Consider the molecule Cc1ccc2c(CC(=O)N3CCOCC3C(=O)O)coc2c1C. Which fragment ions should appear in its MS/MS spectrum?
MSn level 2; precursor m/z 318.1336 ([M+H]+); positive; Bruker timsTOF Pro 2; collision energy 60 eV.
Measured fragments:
(77.0381 3%) C6H5+
(86.0599 63%) C4H8NO+
(89.0386 2%)
(91.0545 90%)
(103.0550 5%) C8H7+
(105.0698 6%) C8H9+
(115.0545 53%) C9H7+
(116.0622 89%) C9H8+
(127.0542 4%) C10H7+
(128.0619 9%) C10H8+
(129.0703 22%) C10H9+
(131.0859 32%) C10H11+
(159.0808 100%) C11H11O+
Collision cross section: 175.4
